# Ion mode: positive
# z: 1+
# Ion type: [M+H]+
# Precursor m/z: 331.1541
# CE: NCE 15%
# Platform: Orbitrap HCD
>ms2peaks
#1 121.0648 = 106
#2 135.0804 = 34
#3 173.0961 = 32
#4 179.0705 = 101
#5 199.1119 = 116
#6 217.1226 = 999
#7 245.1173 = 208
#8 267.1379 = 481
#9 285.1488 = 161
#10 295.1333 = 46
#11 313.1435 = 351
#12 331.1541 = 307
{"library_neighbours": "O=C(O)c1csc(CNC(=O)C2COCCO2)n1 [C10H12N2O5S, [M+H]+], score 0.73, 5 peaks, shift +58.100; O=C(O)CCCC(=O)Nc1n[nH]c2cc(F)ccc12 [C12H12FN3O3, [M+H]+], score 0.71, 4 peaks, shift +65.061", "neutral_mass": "330.1467", "formula": "C19H22O5", "class": "Terpene lactones", "np_class": "Terpenoids; Diterpenoids", "name": "5'-(furan-3-yl)-4a-hydroxy-4,7-dimethylspiro[5,6,7,8a-tetrahydro-1H-naphthalene-8,3'-oxolane]-2,2'-dione", "smiles": "C12(CC(c3ccoc3)OC1=O)C(C)CCC1(O)C(C)=CC(=O)CC12"}
